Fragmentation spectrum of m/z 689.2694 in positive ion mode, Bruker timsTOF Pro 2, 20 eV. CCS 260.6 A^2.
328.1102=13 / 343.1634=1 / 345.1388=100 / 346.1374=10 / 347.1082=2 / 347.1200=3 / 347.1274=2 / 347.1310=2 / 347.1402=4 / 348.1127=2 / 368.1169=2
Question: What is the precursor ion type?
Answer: [2M+H]+
Question: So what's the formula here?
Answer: C17H20N4O2S
Question: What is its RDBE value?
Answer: 10
